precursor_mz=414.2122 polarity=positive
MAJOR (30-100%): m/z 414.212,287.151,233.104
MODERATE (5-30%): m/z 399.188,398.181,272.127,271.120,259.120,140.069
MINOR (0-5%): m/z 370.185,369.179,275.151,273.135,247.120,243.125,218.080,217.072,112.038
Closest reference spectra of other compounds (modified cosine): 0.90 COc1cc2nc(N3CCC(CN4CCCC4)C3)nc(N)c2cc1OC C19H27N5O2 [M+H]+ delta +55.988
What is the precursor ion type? [M+H]+
Composition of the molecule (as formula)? C19H26F3N5O2
Ion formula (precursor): C19H27F3N5O2+
Double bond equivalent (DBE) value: 8
SMILES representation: CCN(CC1CCN(c2nc(N)c3cc(OC)c(OC)cc3n2)C1)CC(F)(F)F
Can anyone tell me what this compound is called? 2-(3-{[ethyl(2,2,2-trifluoroethyl)amino]methyl}pyrrolidin-1-yl)-6,7-dimethoxyquinazolin-4-amine
MS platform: Bruker timsTOF Pro 2
Collision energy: 40 eV
Collision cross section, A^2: 196.4
